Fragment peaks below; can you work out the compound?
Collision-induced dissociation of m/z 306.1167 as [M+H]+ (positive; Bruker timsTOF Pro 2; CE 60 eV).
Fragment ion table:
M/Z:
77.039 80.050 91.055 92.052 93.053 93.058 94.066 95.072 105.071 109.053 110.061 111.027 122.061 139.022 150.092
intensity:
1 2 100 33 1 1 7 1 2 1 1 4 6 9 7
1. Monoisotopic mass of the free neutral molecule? 305.1086
2. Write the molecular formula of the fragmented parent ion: C16H20NO3S+
3. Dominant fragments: 150.092 C9H12NO+; 139.022 C7H7OS+; 91.055 C7H7+
4. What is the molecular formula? C16H19NO3S
5. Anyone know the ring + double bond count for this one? 8
6. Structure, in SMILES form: C(CCS(=O)(=O)c1ccc(C)cc1)n1cccc(C)c1=O
7. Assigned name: 3-methyl-1-[3-(4-methylbenzenesulfonyl)propyl]-1,2-dihydropyridin-2-one
